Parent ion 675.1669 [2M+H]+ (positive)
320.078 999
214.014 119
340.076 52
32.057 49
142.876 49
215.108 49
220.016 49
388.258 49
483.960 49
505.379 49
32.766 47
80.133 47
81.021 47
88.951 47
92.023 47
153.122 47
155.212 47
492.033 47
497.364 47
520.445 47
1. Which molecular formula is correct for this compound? C13H17F2NO5S
2. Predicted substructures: carboxylic acid, sulfonamide, furan
3. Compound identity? 4-{[(2,2-difluorocyclopentyl)methyl]sulfamoyl}-2,5-dimethylfuran-3-carboxylic acid
4. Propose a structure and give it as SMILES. Cc1oc(C)c(S(=O)(=O)NCC2CCCC2(F)F)c1C(=O)O
5. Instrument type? Bruker timsTOF Pro 2
6. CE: 20/40/60 eV combined
7. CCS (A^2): 226.3
